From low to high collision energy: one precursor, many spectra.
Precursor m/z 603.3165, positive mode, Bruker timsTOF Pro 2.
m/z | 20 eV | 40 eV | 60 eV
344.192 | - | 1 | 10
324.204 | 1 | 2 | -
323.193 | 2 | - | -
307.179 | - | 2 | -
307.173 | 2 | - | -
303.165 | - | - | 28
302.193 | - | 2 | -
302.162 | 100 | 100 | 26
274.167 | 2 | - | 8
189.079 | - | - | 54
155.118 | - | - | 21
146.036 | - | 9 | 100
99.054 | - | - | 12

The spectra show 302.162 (C15H20N5O2+) as the strongest signal at low energy, with 146.036 (C7H4N3O+) taking its place at high energy.
How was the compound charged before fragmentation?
[2M+H]+
Fragmentation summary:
302.162 C15H20N5O2+; 189.079 C9H9N4O+; 155.118 C8H15N2O+; 146.036 C7H4N3O+; 99.054 C4H7N2O+
What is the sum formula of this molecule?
C15H19N5O2
Proposed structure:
CC(C)CC1C(=O)NCCN1C(=O)c1cnc2cccnn12
